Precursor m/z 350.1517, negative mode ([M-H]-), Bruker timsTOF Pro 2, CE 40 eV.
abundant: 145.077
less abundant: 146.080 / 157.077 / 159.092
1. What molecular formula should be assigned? C20H21N3O3
2. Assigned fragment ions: 159.092 C10H11N2-, 157.077 C10H9N2-, 145.077 C9H9N2-
3. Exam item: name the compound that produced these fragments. methyl 4-{[2-(5,6-dimethyl-1H-1,3-benzodiazol-1-yl)acetamido]methyl}benzoate
4. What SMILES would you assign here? COC(=O)c1ccc(CNC(=O)Cn2cnc3cc(C)c(C)cc32)cc1
